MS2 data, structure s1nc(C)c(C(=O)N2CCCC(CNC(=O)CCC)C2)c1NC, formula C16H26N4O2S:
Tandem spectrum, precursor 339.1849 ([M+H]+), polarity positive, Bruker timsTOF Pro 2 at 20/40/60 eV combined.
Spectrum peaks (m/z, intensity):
82.029(3) C4H4NO+; 86.006(4); 98.097(12) C6H12N+; 114.001(3); 115.123(6) C6H15N2+; 141.103(2) C7H13N2O+; 155.028(31) C6H7N2OS+; 185.165(100) C10H21N2O+; 339.186(4) C16H27N4O2S+
